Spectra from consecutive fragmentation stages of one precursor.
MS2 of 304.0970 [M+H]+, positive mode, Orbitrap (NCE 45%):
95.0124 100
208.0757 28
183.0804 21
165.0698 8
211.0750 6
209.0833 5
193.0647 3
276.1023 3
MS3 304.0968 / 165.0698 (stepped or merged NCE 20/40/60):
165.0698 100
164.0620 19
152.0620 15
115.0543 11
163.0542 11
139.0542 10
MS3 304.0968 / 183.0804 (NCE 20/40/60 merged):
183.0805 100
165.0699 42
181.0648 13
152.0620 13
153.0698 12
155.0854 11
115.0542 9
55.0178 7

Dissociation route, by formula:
C19H14NO3+, minus C6H5NO3 gives C13H9+
{"formula": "C19H13NO3", "smiles": "O=C(Nc1ccc(-c2cc3ccccc3o2)cc1)c1ccco1", "name": "N-[4-(1-benzofuran-2-yl)phenyl]furan-2-carboxamide"}
